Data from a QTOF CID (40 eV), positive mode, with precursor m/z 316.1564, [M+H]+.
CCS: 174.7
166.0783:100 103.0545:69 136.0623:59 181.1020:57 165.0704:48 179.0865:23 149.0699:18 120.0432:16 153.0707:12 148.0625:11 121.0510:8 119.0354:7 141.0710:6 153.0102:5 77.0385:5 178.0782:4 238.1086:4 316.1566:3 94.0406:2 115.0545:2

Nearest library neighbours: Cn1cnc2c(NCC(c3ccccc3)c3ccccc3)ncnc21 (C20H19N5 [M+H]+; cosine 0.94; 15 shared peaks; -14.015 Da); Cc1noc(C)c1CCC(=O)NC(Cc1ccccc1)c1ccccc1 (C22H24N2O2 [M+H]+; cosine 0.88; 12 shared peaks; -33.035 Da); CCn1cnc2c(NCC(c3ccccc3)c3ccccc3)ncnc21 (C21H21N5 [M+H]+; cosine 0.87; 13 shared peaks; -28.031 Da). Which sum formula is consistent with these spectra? C19H17N5. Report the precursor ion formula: C19H18N5+. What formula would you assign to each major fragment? 181.1020 C14H13+, 166.0783 C13H10+, 165.0704 C13H9+, 136.0623 C5H6N5+, 103.0545 C8H7+. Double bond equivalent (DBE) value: 14. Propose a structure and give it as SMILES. c1ccc(C(CNc2ncnc3nc[nH]c23)c2ccccc2)cc1.
